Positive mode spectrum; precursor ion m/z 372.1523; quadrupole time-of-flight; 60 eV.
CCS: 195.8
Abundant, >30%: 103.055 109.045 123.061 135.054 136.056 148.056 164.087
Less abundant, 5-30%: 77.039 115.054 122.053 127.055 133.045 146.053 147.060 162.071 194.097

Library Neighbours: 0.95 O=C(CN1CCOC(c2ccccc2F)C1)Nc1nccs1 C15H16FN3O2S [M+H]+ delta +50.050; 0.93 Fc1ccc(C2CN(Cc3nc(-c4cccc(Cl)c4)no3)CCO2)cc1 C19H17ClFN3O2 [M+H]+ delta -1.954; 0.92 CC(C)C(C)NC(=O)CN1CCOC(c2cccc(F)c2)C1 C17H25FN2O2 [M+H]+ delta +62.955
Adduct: [M+H]+
Formula: C20H19F2N3O2
Groups: tertiary amine, benzene ring, morpholine, aryl fluoride
Name: 4-{[3-(3-fluoro-4-methylphenyl)-1,2,4-oxadiazol-5-yl]methyl}-2-(4-fluorophenyl)morpholine
Smiles: Cc1ccc(-c2noc(CN3CCOC(c4ccc(F)cc4)C3)n2)cc1F
